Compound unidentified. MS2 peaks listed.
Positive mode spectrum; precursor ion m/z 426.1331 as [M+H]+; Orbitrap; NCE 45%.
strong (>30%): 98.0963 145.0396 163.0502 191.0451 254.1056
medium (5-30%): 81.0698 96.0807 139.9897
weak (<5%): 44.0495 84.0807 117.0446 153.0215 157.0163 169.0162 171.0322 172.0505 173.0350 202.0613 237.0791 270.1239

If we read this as [M+H]+, the neutral should be 426.1331 - 1.0073 = 425.1258 Da.
formula_candidates=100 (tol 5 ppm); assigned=C21H20ClN5O3; error=+0.8 ppm; rdbe=14
Taking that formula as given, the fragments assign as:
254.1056 C12H17ClN3O+, loss of C9H4N2O2
153.0215 C7H6ClN2+, loss of C14H15N3O3
145.0396 C8H5N2O+, loss of C13H16ClN3O2
139.9897 C6H3ClNO+, loss of C15H18N4O2
98.0963 C6H12N+, loss of C15H9ClN4O3
96.0807 C6H10N+, loss of C15H11ClN4O3
84.0807 C5H10N+, loss of C16H11ClN4O3; tetrahydropyridinium (piperidine type)
81.0698 C6H9+, loss of C15H12ClN5O3
44.0495 C2H6N+, loss of C19H15ClN4O3
These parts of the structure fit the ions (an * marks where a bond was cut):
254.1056 *N1CCCC(CNC(=O)c2ccncc2Cl)C1
145.0396 *c1n[nH]c2ccccc2c1=O
139.9897 *C(=O)c1ccncc1Cl
98.0963 *CC1CCCN(*)C1
Best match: O=C(NCC1CCCN(C(=O)c2n[nH]c3ccccc3c2=O)C1)c1ccncc1Cl [C21H20ClN5O3]
